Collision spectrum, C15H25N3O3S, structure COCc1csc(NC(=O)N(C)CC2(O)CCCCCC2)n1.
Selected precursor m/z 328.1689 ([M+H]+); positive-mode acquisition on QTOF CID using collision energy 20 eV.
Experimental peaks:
- above 30% of base peak: 138.997 [C5H3N2OS+], 140.144 [C9H18N+], 158.155 [C9H20NO+], 171.023, 278.133 [C14H20N3OS+], 310.159 [C15H24N3O2S+]
- 5-30%: 296.144 [C14H22N3O2S+], 328.169 [C15H26N3O3S+]
- below 5%: 138.128 [C9H16N+], 166.123 [C10H16NO+], 170.039 [C6H8N3OS+]
Ion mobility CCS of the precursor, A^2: 179.6
